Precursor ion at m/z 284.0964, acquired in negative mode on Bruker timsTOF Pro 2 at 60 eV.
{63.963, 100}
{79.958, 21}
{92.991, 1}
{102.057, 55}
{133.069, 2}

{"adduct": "[M-H]-", "candidate_formulas": "C13H19NO4S (+0.7 ppm), C16H16ClN3 (+1.4 ppm), C17H11N5 (+7.8 ppm); 28 CHNOPSFCl formulas within 10 ppm", "formula": "C13H19NO4S", "fragments": "102.057 C4H8NO2-, 79.958 O3S-, 63.963 O2S-", "smiles": "C(C)(C(=O)O)N(C)S(=O)(=O)Cc1ccc(CC)cc1"}
